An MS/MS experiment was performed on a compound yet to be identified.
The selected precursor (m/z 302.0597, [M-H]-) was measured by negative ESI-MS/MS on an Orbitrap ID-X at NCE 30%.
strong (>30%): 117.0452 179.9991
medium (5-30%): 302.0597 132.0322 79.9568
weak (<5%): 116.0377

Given [M-H]-, one obtains M = 302.0597 + 1.0073 = 303.0670 Da.
Even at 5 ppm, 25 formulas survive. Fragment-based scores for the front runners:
C8H14N7O2PS +0.8 ppm, 96%
C11H11F2N3O5 +1.0 ppm, 65%
C14H13N3O3S -2.6 ppm, 100%
C12H7F2N7O -3.4 ppm, 65%
Anyone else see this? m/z 79.9568 fits O3S- from C14H13N3O3S but nothing from C8H14N7O2PS.
Chosen: C14H13N3O3S. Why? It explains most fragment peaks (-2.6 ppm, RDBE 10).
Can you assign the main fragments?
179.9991 C7H4N2O2S-, loss of C7H8NO
117.0452 C7H5N2-, loss of C7H7NO3S
79.9568 O3S-, loss of C14H12N3
Annotation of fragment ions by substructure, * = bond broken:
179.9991 *S(=O)(=O)c1c[nH]c2ncccc12
117.0452 *c1c[nH]c2ncccc12
The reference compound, COc1ccccc1NS(=O)(=O)c1c[nH]c2ncccc12, has the formula C14H13N3O3S.
